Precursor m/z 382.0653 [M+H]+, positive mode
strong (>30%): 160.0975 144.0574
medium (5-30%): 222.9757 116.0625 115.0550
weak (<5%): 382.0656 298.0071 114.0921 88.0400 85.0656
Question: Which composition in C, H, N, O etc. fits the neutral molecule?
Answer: C17H20BrNO4
Question: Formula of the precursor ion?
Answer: C17H21BrNO4+
Question: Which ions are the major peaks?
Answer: 222.9757 C10H8BrO+, 160.0975 C7H14NO3+, 144.0574 C10H8O+, 116.0625 C9H8+, 115.0550 C9H7+
Question: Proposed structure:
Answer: O=C(O)CN(C(=O)C1CC1c1cccc(Br)c1)C1CCOCC1
Question: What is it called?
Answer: 2-{1-[2-(3-bromophenyl)cyclopropyl]-N-(oxan-4-yl)formamido}acetic acid
Question: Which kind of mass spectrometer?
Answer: Bruker timsTOF Pro 2
Question: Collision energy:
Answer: stepped 20/40/60 eV
Question: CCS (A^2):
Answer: 180.8
